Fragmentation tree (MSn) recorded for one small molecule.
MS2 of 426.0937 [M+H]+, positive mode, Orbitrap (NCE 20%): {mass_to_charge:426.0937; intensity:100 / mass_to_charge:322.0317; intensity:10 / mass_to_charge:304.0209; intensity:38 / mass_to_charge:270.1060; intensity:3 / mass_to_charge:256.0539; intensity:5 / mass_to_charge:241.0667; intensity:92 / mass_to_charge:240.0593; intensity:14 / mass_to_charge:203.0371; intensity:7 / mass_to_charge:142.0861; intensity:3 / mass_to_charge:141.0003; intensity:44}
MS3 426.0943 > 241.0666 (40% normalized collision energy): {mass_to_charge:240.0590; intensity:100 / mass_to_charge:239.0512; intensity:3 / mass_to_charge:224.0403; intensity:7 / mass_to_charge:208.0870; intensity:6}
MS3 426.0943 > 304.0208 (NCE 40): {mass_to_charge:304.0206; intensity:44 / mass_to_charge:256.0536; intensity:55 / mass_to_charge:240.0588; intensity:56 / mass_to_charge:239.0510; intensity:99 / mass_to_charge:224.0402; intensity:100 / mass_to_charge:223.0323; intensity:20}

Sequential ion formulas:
C21H20N3O3S2+ -(C8H10O)-> C13H10N3O2S2+
1. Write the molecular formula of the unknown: C21H19N3O3S2
2. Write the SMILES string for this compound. CCOc1ccccc1S(=O)(=O)Nc1cccc(-c2nc3cccnc3s2)c1C
